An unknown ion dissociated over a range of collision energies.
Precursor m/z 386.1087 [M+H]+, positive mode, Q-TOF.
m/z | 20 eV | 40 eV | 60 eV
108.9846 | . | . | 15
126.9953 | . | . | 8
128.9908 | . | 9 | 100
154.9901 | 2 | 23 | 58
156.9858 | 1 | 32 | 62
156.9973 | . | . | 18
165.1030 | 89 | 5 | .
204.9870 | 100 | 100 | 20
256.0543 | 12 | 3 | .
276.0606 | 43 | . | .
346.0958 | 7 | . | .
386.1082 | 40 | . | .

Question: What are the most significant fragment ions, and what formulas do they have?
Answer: 276.0606 C12H13ClF2NO2+; 204.9870 C8H4ClF2O2+
Question: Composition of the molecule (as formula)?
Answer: C17H18ClF2N3O3
Question: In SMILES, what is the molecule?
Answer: CC(C)C(NC(=O)c1cc(Cl)ccc1OC(F)F)c1nc(C2CC2)no1
